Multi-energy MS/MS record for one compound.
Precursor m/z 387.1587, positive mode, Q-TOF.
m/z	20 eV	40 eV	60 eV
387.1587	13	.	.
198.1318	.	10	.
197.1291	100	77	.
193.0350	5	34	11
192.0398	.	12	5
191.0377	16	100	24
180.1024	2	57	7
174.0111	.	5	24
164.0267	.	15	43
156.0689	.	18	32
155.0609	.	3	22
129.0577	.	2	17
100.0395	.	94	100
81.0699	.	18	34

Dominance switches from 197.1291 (C10H17N2O2+) to 100.0395 (C4H6NO2+) across the collision energy range.
- Which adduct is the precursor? [M+H]+
- What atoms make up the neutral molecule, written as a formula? C20H23ClN4O2
- Write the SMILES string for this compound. O=C1CCC(=O)N1C1CCC(NCc2c[nH]nc2-c2cccc(Cl)c2)CC1
